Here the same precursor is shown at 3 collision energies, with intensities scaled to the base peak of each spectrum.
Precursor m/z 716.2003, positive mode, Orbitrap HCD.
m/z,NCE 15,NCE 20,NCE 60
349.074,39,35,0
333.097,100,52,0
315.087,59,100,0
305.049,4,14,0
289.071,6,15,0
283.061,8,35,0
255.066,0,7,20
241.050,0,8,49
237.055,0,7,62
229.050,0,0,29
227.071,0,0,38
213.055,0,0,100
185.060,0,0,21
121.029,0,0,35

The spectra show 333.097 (C17H17O7+) as the strongest signal at low energy, with 213.055 (C13H9O3+) taking its place at high energy.
Adduct: [M+NH4]+
Fragments: 349.074 C17H17O6S+, 333.097 C17H17O7+, 315.087 C17H15O6+, 305.049 C15H13O5S+, 289.071 C15H13O6+, 283.061 C16H11O5+, 255.066 C15H11O4+, 241.050 C14H9O4+
Formula: C34H34O14S
Class: Naphthopyrans / Naphthopyranones
Smiles: COC(=O)CC1CC2(SC34CC(CC(=O)OC)OC(C)C3(O)C(=O)c3c(O)cccc3C4=O)C(=O)c3cccc(O)c3C(=O)C2(O)C(C)O1
Name: (-)-BE-52440A
